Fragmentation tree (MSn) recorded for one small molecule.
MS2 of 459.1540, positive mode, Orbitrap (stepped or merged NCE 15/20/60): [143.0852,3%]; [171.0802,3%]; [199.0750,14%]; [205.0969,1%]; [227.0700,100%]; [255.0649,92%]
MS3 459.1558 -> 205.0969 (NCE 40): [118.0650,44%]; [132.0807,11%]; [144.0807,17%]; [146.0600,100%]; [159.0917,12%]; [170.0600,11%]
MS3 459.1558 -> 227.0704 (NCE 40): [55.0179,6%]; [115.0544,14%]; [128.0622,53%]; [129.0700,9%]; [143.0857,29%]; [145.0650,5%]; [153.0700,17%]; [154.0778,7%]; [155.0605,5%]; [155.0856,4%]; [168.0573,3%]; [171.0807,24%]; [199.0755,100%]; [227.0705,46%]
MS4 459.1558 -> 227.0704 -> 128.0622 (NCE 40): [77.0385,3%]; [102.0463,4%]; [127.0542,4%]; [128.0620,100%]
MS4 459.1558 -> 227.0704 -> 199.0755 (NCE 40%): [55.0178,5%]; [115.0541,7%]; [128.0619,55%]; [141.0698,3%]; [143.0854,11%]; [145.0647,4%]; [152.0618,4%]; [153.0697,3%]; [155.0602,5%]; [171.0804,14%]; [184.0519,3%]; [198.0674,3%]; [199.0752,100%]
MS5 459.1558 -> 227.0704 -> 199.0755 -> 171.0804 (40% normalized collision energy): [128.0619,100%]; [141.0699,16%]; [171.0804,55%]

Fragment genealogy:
C26H23N2O6+ -(C15H10O4)-> C11H13N2O2+
C26H23N2O6+ -(C12H12N2O3)-> C14H11O3+ -(C4H3O3)-> C10H8+
C26H23N2O6+ -(C12H12N2O3)-> C14H11O3+ -(CO)-> C13H11O2+ -(CO)-> C12H11O+
Question: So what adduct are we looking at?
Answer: [M+H]+
Question: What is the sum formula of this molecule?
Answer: C26H22N2O6
Question: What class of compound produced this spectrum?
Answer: Furanocoumarins
Question: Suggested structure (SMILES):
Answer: Cc1coc2cc3oc(=O)c(CC(=O)NC(Cc4c[nH]c5ccccc45)C(=O)O)c(C)c3cc12
Question: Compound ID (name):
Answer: EiM07-29544
